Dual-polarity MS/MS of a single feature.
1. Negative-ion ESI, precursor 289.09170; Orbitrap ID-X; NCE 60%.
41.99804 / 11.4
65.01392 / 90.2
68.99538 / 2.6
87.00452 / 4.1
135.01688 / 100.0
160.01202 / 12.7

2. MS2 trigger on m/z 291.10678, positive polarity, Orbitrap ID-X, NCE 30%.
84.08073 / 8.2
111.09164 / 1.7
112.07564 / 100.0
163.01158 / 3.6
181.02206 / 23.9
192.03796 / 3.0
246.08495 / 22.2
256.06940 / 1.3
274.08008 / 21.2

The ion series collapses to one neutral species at 290.0990 from 289.09170 as [M-H]-; 290.0995 from 291.10678 as [M+H]+.
Q: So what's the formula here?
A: C11H13F3N4O2
Q: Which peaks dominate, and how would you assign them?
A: from the [M-H]- precursor, 160.01202 C5HF3N3-; 135.01688 C4H2F3N2-; 65.01392 C3HN2-; 41.99804 CNO-
Q: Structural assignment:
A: NC(=O)C1CCCN(C(=O)c2cc(C(F)(F)F)[nH]n2)C1
Q: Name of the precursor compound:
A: 1-[3-(trifluoromethyl)-1H-pyrazole-5-carbonyl]piperidine-3-carboxamide
